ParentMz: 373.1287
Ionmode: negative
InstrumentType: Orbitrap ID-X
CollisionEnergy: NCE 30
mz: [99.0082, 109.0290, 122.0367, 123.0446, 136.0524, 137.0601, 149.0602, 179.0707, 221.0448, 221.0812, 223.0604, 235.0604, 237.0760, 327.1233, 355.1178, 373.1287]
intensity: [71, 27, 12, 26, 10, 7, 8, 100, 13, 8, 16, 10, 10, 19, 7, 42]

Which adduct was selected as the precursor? [M-H]-
Exact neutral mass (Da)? 374.1366
Possible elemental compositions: C20H22O7 (-1.5 ppm), C21H26O2S2 (-3.9 ppm), C13H19F5N4O3 (-4.7 ppm); 57 CHNOPSFCl formulas within 5 ppm
Formula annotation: C20H22O7
Superclass/class: Tetrahydrofuran lignans
Compound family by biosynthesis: Shikimates and Phenylpropanoids > Lignans
What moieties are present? lactone; phenol; alcohol; methoxy; benzene ring
SMILES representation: c1cc(O)c(OC)cc1CC1COC(=O)C1(O)Cc1ccc(O)c(OC)c1
Occurs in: Wikstroemia indica, Trachelospermum axillare, Bupleurum salicifolium and 15 more
